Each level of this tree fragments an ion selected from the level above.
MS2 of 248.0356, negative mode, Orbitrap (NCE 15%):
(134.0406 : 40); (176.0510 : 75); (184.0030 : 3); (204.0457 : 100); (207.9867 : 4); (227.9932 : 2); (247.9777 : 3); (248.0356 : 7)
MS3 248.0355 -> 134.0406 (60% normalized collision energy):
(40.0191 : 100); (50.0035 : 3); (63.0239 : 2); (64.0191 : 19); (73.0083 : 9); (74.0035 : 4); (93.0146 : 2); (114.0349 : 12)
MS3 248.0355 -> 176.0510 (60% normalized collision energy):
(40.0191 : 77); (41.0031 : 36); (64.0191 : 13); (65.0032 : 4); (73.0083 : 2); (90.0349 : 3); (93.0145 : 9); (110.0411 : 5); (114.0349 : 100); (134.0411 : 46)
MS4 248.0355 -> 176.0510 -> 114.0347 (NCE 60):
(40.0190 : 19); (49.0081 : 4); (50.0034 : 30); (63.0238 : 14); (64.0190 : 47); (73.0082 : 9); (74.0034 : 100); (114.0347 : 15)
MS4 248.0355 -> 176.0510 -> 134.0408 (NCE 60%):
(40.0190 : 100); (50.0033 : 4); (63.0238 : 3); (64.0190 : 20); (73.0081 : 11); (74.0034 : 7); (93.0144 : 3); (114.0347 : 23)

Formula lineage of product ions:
C12H7FNO4- -(C2O3)-> C10H7FNO- -(C2H2O)-> C8H5FN-
1. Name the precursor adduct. [M-H]-
2. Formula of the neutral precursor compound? C12H8FNO4
3. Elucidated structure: O=C(O)c1coc(C(=O)Nc2cccc(F)c2)c1
4. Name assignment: 5-[(3-fluorophenyl)carbamoyl]furan-3-carboxylic acid
